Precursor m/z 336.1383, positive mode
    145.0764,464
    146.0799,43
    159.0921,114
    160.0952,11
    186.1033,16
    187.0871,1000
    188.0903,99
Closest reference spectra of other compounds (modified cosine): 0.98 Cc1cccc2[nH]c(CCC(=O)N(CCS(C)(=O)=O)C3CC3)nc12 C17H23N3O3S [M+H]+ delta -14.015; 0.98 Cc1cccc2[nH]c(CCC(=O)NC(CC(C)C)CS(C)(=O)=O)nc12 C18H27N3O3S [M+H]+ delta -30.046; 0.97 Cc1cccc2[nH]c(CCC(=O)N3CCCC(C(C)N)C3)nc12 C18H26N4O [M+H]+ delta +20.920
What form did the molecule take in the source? [M+H]+
Formula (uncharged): C16H21N3O3S
Fragment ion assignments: 187.0871 C11H11N2O+; 159.0921 C10H11N2+; 145.0764 C9H9N2+
Fragment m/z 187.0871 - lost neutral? C5H11NO2S
2D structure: Cc1cccc2[nH]c(CCC(=O)NCC3CCCS3(=O)=O)nc12
MS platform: Bruker timsTOF Pro 2
CE: 40 eV
Collision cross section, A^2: 176.3
